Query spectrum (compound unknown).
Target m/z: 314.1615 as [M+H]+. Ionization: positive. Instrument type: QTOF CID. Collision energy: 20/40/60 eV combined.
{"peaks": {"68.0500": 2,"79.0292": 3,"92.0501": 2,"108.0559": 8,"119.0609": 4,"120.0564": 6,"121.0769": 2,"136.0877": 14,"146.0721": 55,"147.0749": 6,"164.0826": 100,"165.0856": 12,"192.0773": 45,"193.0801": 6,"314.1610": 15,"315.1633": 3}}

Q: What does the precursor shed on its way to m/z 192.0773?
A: C7H10N2
Q: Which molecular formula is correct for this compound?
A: C16H19N5O2
Q: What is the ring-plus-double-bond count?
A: 10
Q: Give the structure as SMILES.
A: Cc1ccnc(CNC(=O)C2CC(O)CN2c2ccncn2)c1
Q: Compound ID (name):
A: 4-hydroxy-N-[(4-methylpyridin-2-yl)methyl]-1-(pyrimidin-4-yl)pyrrolidine-2-carboxamide
